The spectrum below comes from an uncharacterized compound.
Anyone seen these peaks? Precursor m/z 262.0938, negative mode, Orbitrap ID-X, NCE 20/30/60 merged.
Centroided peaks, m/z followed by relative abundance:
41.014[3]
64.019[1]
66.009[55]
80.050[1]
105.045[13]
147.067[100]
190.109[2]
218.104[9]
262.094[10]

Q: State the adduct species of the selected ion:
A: [M-H]-
Q: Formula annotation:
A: C11H13N5O3
Q: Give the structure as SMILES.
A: Cc1cc(C)n2nc(C(=O)N(C)CC(=O)O)nc2n1
